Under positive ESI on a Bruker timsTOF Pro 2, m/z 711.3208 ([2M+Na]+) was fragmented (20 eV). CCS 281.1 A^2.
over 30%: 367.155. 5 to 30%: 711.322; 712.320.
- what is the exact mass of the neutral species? 344.1649
- Top-ranked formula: C18H21FN4O2
